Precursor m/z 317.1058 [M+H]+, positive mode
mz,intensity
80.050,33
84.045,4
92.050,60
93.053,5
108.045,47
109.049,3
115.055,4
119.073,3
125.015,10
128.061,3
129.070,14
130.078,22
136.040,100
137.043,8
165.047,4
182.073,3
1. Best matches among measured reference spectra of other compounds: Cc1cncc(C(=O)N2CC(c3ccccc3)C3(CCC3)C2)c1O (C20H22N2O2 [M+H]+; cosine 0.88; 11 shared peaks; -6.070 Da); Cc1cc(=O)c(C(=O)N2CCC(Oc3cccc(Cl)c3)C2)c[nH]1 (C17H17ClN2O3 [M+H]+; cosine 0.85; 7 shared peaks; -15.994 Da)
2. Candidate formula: C17H17ClN2O2
3. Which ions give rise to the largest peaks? 136.040 C7H6NO2+; 108.045 C6H6NO+; 92.050 C6H6N+
4. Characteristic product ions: 125.015 = chlorobenzyl
5. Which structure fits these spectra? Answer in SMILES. Cc1cncc(C(=O)N2CCC(c3cccc(Cl)c3)C2)c1O
6. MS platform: Bruker timsTOF Pro 2
7. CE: 60 eV
8. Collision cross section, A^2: 178.4
